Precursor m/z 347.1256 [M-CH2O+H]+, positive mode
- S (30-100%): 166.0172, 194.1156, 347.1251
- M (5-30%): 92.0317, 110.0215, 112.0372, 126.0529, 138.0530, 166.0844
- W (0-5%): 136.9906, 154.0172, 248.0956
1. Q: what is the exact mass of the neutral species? 376.1302
2. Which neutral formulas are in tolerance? C16H22F6OS (-1.8 ppm), C18H21ClN4O3 (-3.5 ppm), C21H25ClO2S (+6.7 ppm); 126 CHNOPSFCl formulas within 10 ppm
3. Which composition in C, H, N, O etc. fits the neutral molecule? C18H21ClN4O3
4. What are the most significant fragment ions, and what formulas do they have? 248.0956 C13H15ClN3+, 194.1156 C11H16NO2+, 166.0844 C9H12NO2+, 166.0172 C7H5ClN3+
5. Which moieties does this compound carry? amide, benzene ring, pyrimidine, aryl chloride
6. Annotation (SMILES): CCC(NC(=O)c1ncncc1Cl)c1ccccc1OCC(=O)N(C)C
7. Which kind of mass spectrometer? Bruker timsTOF Pro 2
8. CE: stepped 20/40/60 eV
9. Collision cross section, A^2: 182.5
